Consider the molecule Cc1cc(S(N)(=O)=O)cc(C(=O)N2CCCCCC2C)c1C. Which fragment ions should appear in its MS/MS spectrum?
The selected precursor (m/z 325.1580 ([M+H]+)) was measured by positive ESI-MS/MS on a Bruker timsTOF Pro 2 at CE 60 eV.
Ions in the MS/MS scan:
77.039:59[C6H5+] 91.055:57 93.070:50[C7H9+] 103.055:100[C8H7+] 105.070:36[C8H9+] 120.082:97[C8H10N+] 121.066:46[C8H9O+] 212.039:40[C9H10NO3S+]
